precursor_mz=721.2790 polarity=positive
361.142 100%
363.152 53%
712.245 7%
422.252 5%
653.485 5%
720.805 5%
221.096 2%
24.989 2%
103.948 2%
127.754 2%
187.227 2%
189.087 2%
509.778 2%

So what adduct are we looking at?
[2M+H]+
Neutral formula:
C18H21ClN4O2
Report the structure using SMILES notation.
Cn1cncc1CCC(=O)N1CCN(Cc2ccc(Cl)cc2)C(=O)C1
Common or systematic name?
1-[(4-chlorophenyl)methyl]-4-[3-(1-methyl-1H-imidazol-5-yl)propanoyl]piperazin-2-one
MS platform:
Bruker timsTOF Pro 2
Energy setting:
20 eV
Collision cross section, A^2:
242.5
